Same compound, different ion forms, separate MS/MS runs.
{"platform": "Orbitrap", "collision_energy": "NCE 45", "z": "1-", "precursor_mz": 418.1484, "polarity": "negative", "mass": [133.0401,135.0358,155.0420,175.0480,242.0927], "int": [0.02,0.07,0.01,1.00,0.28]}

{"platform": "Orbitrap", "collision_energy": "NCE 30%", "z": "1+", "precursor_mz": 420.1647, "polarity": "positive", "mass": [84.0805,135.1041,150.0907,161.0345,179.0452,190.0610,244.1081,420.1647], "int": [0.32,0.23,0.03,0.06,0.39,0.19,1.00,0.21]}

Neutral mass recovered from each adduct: 419.1557 from 418.1484 as [M-H]-, 419.1574 from 420.1647 as [M+H]+.
1. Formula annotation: C20H20F3N5O2
2. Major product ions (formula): from the [M-H]- precursor, 242.0927 C13H12N3O2-, 175.0480 C7H6F3N2-, 135.0358 C7H4FN2-
3. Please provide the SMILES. CN(c1ncccc1C(F)(F)F)C1CCCN(C(=O)c2cc(-c3ccco3)[nH]n2)C1
